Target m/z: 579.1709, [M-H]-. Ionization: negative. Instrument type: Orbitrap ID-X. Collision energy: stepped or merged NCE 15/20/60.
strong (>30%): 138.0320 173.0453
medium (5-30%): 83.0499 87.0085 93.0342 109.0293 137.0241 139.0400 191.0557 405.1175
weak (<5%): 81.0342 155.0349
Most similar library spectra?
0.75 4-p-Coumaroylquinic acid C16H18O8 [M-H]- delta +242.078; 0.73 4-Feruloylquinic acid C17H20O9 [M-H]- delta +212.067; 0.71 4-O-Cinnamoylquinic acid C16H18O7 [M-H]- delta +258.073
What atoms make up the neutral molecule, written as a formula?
C27H32O14
Annotated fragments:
405.1175 C20H21O9-; 191.0557 C7H11O6-; 173.0453 C7H9O5-; 139.0400 C7H7O3-; 138.0320 C7H6O3-
Which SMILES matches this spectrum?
O=C(OCC1OC(Oc2ccc(O)cc2COC(=O)C2(O)C(O)CCC(O)C2O)C(O)C(O)C1O)c1ccccc1
